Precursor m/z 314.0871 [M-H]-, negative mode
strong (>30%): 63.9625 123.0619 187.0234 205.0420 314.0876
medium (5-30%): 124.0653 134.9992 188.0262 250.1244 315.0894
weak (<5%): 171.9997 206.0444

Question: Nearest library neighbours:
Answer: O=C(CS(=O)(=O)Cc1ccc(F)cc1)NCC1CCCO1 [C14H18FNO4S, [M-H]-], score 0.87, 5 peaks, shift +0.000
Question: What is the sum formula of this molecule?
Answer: C14H18FNO4S
Question: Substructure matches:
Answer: amide; sulfone; benzene ring; aryl fluoride
Question: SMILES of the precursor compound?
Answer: O=C(CS(=O)(=O)Cc1cccc(F)c1)NCC1CCCO1
Question: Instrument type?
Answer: Bruker timsTOF Pro 2
Question: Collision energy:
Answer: 20/40/60 eV combined
Question: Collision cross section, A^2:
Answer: 170.7
